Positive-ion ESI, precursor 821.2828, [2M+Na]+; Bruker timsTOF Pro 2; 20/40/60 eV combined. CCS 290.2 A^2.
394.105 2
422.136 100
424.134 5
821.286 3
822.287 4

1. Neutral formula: C20H22ClN5O2
